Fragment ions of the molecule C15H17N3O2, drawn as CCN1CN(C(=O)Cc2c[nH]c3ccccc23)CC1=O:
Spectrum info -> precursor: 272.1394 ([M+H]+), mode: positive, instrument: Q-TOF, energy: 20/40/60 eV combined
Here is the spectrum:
77.039 (47), 103.055 (67), 115.087 (43), 128.050 (24), 130.066 (999), 132.079 (24), 144.081 (41), 158.061 (21), 159.092 (45), 170.061 (33), 171.092 (97), 187.087 (95), 199.086 (22), 215.082 (36), 227.082 (27)
CCS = 167.1
